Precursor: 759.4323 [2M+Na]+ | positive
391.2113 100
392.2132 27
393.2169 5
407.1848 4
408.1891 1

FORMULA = C21H28N4O2
FRAGMENTS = 391.2113 C21H28N4NaO2+
RDBE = 10
INSTRUMENT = Bruker timsTOF Pro 2
COLLISION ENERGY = 40 eV
CCS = 278.3
